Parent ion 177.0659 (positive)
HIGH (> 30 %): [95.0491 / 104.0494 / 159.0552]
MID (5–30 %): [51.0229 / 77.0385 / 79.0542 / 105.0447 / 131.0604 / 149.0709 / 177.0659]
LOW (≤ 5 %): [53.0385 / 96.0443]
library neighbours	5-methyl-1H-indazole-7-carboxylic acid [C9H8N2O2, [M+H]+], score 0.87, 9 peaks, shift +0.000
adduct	[M+H]+
candidate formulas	C9H8N2O2 (+0.3 ppm)
formula	C9H8N2O2
precursor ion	C9H9N2O2+
fragments	159.0552 C9H7N2O+, 149.0709 C8H9N2O+, 131.0604 C8H7N2+
smiles	Cc1ccn2cnc(C(=O)O)c2c1
instrument	Orbitrap ID-X, MSn scans merged into one pseudo-MS2
collision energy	stepped or merged NCE 15/20/40/45/60
